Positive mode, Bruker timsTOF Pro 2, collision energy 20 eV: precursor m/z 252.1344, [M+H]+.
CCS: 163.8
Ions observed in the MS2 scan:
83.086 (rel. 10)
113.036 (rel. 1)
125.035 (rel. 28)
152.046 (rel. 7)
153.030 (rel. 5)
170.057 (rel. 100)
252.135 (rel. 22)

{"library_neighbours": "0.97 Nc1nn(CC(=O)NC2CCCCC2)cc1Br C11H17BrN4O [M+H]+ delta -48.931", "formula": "C12H17N3O3", "fragments": "170.057 C6H8N3O3+; 153.030 C6H5N2O3+; 152.046 C6H6N3O2+; 125.035 C5H5N2O2+; 83.086 C6H11+", "rdbe": "6", "smiles": "O=C(Cn1cc(C(=O)O)cn1)NC1CCCCC1"}
